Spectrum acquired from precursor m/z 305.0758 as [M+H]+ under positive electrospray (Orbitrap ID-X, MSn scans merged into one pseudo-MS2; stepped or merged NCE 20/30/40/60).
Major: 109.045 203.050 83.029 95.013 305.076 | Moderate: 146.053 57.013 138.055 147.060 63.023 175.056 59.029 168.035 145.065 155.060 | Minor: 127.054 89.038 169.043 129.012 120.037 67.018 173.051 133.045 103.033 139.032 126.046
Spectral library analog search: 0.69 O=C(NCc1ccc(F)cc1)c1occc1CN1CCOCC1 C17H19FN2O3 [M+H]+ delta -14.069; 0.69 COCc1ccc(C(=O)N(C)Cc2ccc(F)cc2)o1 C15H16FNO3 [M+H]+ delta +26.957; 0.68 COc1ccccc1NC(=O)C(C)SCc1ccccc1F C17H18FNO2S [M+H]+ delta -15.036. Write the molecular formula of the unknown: C15H13FN2O2S. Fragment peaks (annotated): 138.055 C7H8NO2+; 109.045 C7H6F+; 95.013 C5H3O2+. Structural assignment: O=C(c1ccco1)N1CCN=C1SCc1cccc(F)c1.
